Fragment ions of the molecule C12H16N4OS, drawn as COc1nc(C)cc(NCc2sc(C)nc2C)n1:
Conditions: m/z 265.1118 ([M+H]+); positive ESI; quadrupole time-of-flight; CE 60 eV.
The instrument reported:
140.082 ... 18 / 126.038 ... 62 / 123.055 ... 35 / 109.040 ... 18 / 108.056 ... 10 / 85.011 ... 100 / 83.061 ... 3 / 83.025 ... 2 / 82.029 ... 24 / 80.050 ... 3 / 67.029 ... 10 / 66.035 ... 3
Collision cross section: 163.7
